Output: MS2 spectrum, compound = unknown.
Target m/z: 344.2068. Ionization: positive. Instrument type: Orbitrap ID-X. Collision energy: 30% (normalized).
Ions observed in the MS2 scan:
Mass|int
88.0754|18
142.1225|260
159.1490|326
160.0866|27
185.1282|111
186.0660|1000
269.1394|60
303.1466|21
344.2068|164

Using [M+H]+, the arithmetic 344.2068 - 1.0073 gives 343.1995 Da for M.
Against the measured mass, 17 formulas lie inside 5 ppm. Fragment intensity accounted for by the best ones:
C13H25F4N5O 0.0 ppm, 36%
C13H26ClN9 -1.3 ppm, 58%
C18H25N5O2 -3.8 ppm, 99%
C9H27FN9O2P -4.1 ppm, 99%
C10H27ClFN9O -4.6 ppm, 91%
Result: C18H25N5O2 (-3.8 ppm, RDBE 9). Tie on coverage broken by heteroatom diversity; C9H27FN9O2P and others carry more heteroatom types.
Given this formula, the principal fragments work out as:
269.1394 C15H17N4O+, loss of C3H9NO
186.0660 C10H8N3O+, loss of C8H18N2O
185.1282 C9H17N2O2+, loss of C9H9N3
159.1490 C8H19N2O+, loss of C10H7N3O
142.1225 C8H16NO+, loss of C10H10N4O
Fragment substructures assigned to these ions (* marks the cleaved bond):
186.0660 *C(=O)c1cnn(-c2ccccc2)c1N
185.1282 *C(=O)NC1CCN(CCOC)CC1
159.1490 *NC1CCN(CCOC)CC1
142.1225 *C1CCN(CCOC)CC1
These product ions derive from COCCN1CCC(NC(=O)c2cnn(-c3ccccc3)c2N)CC1, molecular formula C18H25N5O2.
